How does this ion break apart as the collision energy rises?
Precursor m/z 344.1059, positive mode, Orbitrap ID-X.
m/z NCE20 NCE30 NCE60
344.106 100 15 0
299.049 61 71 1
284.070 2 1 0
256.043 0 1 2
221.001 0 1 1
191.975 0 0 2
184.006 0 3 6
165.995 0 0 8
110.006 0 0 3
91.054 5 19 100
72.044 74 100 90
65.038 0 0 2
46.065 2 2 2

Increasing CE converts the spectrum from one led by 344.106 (C17H18N3O3S+) to one led by 91.054 (C7H7+).
- PRECURSOR_TYPE: [M+H]+
- Main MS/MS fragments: 299.049 C15H11N2O3S+; 91.054 C7H7+; 72.044 C3H6NO+
- Identify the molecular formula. C17H17N3O3S
- Propose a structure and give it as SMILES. Cc1c(C(=O)N(C)C)sc2[nH]c(=O)n(Cc3ccccc3)c(=O)c12
- Substance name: 3-benzyl-N,N,5-trimethyl-2,4-dioxo-1,2,3,4-tetrahydrothieno[2,3-d]pyrimidine-6-carboxamide
